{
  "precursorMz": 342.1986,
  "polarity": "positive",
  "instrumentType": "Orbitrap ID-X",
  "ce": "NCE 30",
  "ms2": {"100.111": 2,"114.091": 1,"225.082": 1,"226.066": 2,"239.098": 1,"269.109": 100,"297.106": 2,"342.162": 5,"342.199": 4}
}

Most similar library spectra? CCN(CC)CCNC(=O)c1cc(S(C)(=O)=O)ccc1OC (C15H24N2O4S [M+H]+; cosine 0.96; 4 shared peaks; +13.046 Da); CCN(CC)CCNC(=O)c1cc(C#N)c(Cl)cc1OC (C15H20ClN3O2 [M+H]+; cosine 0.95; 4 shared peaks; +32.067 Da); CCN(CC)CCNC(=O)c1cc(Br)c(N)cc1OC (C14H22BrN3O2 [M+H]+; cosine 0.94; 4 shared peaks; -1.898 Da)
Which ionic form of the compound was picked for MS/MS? [M+H]+
What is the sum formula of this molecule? C20H24FN3O
Assigned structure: CCN(CC)CCN1C(=O)c2ccccc2NC1c1cccc(F)c1
